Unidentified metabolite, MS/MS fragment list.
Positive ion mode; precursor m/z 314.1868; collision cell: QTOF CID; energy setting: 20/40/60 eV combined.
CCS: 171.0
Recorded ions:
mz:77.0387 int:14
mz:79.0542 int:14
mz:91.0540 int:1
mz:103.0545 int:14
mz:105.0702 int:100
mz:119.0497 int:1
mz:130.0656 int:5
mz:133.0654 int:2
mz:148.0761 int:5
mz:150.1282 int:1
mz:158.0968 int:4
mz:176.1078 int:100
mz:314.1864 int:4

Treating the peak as [M+H]+ leaves a neutral of 314.1868 - 1.0073 = 313.1795 Da.
Candidate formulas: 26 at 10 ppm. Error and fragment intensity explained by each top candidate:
C18H23N3O2 +1.6 ppm, 100%
C15H24FN3O3 -2.1 ppm, 97%
C16H28NO3P -3.7 ppm, 96%
C11H20FN9O +6.5 ppm, 100%
C15H27N3O2S -9.2 ppm, 96%
Equal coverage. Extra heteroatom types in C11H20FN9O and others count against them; C18H23N3O2 stands (+1.6 ppm, RDBE 9).
Identify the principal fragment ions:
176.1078 C11H14NO+, loss of C7H10N2O
158.0968 C11H12N+, loss of C7H12N2O2
148.0761 C9H10NO+, loss of C9H14N2O
130.0656 C9H8N+, loss of C9H16N2O2
105.0702 C8H9+, loss of C10H15N3O2
103.0545 C8H7+, loss of C10H17N3O2
79.0542 C6H7+, loss of C12H17N3O2
77.0387 C6H5+, loss of C12H19N3O2; phenyl
Possible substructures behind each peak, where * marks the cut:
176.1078 *C(=O)N(CC)CCc1ccccc1
148.0761 *C(=O)N(*)CCc1ccccc1
130.0656 *CN(*)CCc1ccccc1
105.0702 *CCc1ccccc1
The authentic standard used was 3-(5-cyclopropyl-3-methyl-1,2-oxazol-4-yl)-1-ethyl-1-(2-phenylethyl)urea, C18H23N3O2, SMILES c1(C)noc(C2CC2)c1NC(=O)N(CC)CCc1ccccc1.
